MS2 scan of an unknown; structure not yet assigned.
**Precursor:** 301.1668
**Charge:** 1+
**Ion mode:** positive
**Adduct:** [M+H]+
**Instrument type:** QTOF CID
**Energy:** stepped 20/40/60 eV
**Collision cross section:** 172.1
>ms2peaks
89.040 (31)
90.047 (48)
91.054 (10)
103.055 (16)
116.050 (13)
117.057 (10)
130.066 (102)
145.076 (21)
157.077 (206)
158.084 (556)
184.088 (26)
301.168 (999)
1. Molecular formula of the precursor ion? C16H21N4O2+
2. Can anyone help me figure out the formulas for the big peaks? 158.084 C10H10N2+; 157.077 C10H9N2+; 90.047 C7H6+
3. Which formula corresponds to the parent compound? C16H20N4O2
4. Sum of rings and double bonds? 9
5. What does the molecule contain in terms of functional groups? amide; methoxy; tertiary amine; benzene ring; pyrrolidine; imidazole
6. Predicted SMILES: COC1CC(C(N)=O)N(Cc2ccc(-n3ccnc3)cc2)C1
7. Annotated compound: (2S,4S)-1-{[4-(1H-imidazol-1-yl)phenyl]methyl}-4-methoxypyrrolidine-2-carboxamide
